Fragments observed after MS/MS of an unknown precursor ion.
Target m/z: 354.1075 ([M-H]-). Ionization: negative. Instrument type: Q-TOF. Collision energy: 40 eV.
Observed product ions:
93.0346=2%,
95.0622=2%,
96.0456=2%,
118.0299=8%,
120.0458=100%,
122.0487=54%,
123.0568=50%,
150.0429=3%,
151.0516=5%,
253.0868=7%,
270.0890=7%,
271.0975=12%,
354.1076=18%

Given [M-H]-, one obtains M = 354.1075 + 1.0073 = 355.1148 Da.
87 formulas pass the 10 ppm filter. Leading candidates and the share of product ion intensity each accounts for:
C16H16F3N3O3 +1.1 ppm, 100%
C11H14FN9O4 -1.4 ppm, 100%
C14H13N9O3 +1.8 ppm, 100%
C13H17F4N3O4 -2.1 ppm, 100%
C16H16F3N3O3 or C14H13N9O3? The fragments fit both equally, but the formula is C16H16F3N3O3 (+1.1 ppm, RDBE 9).
The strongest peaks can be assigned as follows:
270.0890 C14H12N3O3-, loss of C2H3F3
151.0516 C7H7N2O2-, loss of C9H8F3NO
150.0429 C7H6N2O2-, loss of C9H9F3NO
123.0568 C6H7N2O-, loss of C10H8F3NO2
122.0487 C6H6N2O-, loss of C10H9F3NO2
120.0458 C7H6NO-, loss of C9H9F3N2O2
118.0299 C7H4NO-, loss of C9H11F3N2O2
Likely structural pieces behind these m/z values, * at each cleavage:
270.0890 *Oc1ccc(CNC(=O)c2nc(C)c(C)[nH]c2=O)cc1
151.0516 *C(=O)c1nc(C)c(C)[nH]c1=O
150.0429 *C(=O)c1nc(C)c(C)[nH]c1=O
123.0568 *c1nc(C)c(C)[nH]c1=O
Top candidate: 5,6-dimethyl-3-oxo-N-{[4-(2,2,2-trifluoroethoxy)phenyl]methyl}-3,4-dihydropyrazine-2-carboxamide, C16H16F3N3O3, SMILES Cc1nc(C(=O)NCc2ccc(OCC(F)(F)F)cc2)c(=O)[nH]c1C
